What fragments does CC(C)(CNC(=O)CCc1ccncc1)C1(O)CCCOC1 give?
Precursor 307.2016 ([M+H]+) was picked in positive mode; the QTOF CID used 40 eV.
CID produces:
mz,intensity,formula
72.0817,4,C4H10N+
79.0553,2,C6H7+
93.0704,6,C7H9+
96.0817,3,C6H10N+
97.0651,3,C6H9O+
106.0656,100,C7H8N+
109.1018,4,C8H13+
110.0973,9,C7H12N+
121.1016,4,C9H13+
134.0607,52,C8H8NO+
138.1284,7,C9H16N+
139.1123,21,C9H15O+
152.0712,8,C8H10NO2+
156.1388,15,C9H18NO+
163.0874,7,C9H11N2O+
289.1918,6,C17H25N2O2+
